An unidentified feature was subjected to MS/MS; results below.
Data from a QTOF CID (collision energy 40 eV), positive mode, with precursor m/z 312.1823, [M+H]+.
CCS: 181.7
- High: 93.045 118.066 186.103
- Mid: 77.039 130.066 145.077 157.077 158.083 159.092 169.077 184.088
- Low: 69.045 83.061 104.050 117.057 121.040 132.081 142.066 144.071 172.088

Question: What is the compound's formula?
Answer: C17H21N5O
Question: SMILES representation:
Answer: CCCCc1noc(CNc2cnn(-c3ccccc3)c2C)n1
